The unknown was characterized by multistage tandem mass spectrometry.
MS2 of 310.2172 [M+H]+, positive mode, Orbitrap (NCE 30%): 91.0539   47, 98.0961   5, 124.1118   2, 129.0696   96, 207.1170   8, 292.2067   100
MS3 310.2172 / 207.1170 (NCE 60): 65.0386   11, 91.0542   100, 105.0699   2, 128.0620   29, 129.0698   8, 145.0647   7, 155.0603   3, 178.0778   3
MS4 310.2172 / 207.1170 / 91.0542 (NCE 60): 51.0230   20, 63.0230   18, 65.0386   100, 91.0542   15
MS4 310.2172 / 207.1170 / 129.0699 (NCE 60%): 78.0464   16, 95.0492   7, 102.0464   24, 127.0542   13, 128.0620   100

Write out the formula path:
C21H28NO+, minus C5H13NO gives C16H15+, minus C9H8 gives C7H7+
C21H28NO+, minus C5H13NO gives C16H15+, minus C6H6 gives C10H9+
FORMULA: C21H27NO
SMILES: OC(CCCN1CCCCC1)(c1ccccc1)c1ccccc1
NAME: Diphenidol
